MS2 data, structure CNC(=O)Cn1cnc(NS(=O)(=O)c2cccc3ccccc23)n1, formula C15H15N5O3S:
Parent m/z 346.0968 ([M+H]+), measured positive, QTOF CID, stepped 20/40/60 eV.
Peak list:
m/z 346.097 ; intensité 100 <C15H16N5O3S+> | 127.055 ; intensité 28 <C10H7+> | 182.072 ; intensité 11 | 97.051 ; intensité 11 <C3H5N4+> | 155.081 ; intensité 11 | 280.120 ; intensité 5 | 209.083 ; intensité 4 | 287.060 ; intensité 4 <C13H11N4O2S+> | 191.017 ; intensité 4 <C10H7O2S+> | 155.061 ; intensité 3 | 275.061 ; intensité 2 <C12H11N4O2S+> | 167.061 ; intensité 2.
Collision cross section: 180.5
